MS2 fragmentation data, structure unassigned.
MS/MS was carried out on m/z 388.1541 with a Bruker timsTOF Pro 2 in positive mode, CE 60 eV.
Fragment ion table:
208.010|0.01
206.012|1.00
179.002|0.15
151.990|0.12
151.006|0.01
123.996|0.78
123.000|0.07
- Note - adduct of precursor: [M+H]+
- Formula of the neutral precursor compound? C19H22ClN5O2
- Substructures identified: amide, benzene ring, piperidine, pyrrolidine, aryl chloride
- What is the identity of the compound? 1-[5-chloro-2-(1H-1,2,4-triazol-1-yl)benzoyl]-3-(pyrrolidine-1-carbonyl)piperidine
- Can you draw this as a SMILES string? O=C(c1cc(Cl)ccc1-n1cncn1)N1CCCC(C(=O)N2CCCC2)C1
